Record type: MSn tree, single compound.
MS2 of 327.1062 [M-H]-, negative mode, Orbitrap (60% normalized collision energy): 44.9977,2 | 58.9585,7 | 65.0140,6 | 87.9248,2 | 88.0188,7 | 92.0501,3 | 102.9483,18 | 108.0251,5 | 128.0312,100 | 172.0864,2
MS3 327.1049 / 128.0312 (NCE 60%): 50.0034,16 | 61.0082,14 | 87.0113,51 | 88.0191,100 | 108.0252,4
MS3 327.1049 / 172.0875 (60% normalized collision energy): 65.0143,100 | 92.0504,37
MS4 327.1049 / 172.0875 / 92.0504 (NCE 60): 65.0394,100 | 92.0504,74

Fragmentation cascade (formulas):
C17H13F2N4O-, minus C11H9N3O gives C6H4F2N-
C17H13F2N4O-, minus C7H3F2NO gives C10H10N3-, minus C4H4N2 gives C6H6N-
formula: C17H14F2N4O
class: Azoles / Pyrazoles
smiles: Cc1cc(NC(=O)Nc2ccc(F)c(F)c2)n(-c2ccccc2)n1
